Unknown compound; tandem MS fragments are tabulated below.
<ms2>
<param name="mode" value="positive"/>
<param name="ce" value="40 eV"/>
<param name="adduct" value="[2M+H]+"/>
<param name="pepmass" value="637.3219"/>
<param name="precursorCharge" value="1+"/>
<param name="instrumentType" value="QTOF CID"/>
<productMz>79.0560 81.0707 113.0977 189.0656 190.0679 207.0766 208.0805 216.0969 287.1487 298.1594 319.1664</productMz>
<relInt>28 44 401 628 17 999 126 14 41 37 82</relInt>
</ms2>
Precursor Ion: C34H45N4O8+
Fragments: 207.0766 C10H11N2O3+, 189.0656 C10H9N2O2+, 113.0977 C7H13O+
Formula: C17H22N2O4
Rdbe: 8
Smiles: COC1CCCCC1OC(=O)c1cccc(N2CCNC2=O)c1
